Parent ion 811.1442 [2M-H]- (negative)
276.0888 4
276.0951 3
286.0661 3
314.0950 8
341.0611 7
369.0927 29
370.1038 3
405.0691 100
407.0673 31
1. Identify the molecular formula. C19H19ClN2O4S
2. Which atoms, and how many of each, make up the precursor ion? C38H37Cl2N4O8S2-
3. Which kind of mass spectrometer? Bruker timsTOF Pro 2
4. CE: 20/40/60 eV combined
5. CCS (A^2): 253.6
